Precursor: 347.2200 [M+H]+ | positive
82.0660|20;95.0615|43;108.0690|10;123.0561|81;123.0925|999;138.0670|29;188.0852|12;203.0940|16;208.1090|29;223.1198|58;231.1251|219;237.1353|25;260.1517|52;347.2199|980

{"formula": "C17H26N6O2", "precursor_ion": "C17H27N6O2+", "smiles": "CCc1nn(C)cc1CNC(=O)c1nn(C)cc1CN1CCC(O)C1", "instrument": "Bruker timsTOF Pro 2", "collision_energy": "20/40/60 eV combined", "ccs": "188.2"}
